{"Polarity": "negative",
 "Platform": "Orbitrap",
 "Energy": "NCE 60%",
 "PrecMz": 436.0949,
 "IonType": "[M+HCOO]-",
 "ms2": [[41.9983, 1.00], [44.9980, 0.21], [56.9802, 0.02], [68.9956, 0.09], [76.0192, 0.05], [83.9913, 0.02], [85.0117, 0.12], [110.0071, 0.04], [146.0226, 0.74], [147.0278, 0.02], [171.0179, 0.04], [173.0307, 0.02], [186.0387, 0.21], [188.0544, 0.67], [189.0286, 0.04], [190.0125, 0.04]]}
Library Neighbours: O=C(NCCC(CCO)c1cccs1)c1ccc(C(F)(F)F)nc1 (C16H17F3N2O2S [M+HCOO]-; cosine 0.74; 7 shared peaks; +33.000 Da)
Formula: C19H16F3N3OS
Diagnostic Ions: 41.9983 = cyanate
Groups: amide; benzene ring; pyridine; thiazole; trifluoromethyl
Smiles: Cc1sc(CCNC(=O)c2ccc(C(F)(F)F)nc2)nc1-c1ccccc1
